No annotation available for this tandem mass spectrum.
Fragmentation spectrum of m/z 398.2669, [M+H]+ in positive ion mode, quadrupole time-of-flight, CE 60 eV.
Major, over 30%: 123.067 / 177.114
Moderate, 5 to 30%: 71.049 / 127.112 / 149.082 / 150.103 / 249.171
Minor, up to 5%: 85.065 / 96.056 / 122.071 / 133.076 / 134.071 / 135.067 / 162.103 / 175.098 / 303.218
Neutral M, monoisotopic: 397.2590. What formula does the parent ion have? C21H32N7O+. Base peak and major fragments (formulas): 249.171 C13H21N4O+; 177.114 C9H13N4+; 175.098 C9H11N4+; 150.103 C8H12N3+; 149.082 C7H9N4+; 127.112 C8H15O+; 123.067 C5H7N4+; 71.049 C4H7O+. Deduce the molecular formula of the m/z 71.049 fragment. C4H7O+. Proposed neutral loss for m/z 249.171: C8H11N3. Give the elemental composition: C21H31N7O. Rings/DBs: 10. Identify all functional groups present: aniline nitrogen, piperidine, pyrimidine. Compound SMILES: CC(C)C1OCCCC1Nc1cc(N2CCC(Nc3cccnn3)CC2)ncn1.
